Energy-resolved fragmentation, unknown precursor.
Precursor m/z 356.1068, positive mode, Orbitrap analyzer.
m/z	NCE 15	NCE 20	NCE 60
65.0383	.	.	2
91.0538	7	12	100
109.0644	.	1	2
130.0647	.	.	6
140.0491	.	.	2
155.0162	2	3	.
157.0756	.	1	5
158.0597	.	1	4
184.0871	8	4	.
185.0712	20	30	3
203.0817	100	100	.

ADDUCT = [M+H]+
FRAGMENTS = 185.0712 C11H9N2O+; 91.0538 C7H7+
FORMULA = C18H17N3O3S
SMILES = n1c(C(=O)NS(=O)(=O)c2ccc(C)cc2)ccn1Cc1ccccc1
